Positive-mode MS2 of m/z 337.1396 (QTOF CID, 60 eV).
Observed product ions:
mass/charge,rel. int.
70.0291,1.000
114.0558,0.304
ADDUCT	[M+H]+
NEUTRAL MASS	336.1321
FORMULA	C16H20N2O6
GROUPS	carbamate, benzene ring, morpholine
NAME	4-(morpholine-4-carbonyloxy)phenyl morpholine-4-carboxylate
SMILES	C1COCCN1C(=O)Oc1ccc(OC(=O)N2CCOCC2)cc1
